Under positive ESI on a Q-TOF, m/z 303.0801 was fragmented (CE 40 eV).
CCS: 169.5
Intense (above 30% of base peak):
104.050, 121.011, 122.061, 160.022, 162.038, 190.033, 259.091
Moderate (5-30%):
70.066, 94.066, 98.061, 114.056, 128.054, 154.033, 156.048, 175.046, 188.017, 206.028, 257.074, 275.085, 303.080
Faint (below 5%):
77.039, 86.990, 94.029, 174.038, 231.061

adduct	[M+H]+
precursor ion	C15H15N2O3S+
fragments	259.091 C14H15N2OS+, 162.038 C9H8NS+, 160.022 C9H6NS+
formula	C15H14N2O3S
rdbe	10
smiles	c1ccc(-c2ncc(C(=O)N3CCCC3C(=O)O)s2)cc1
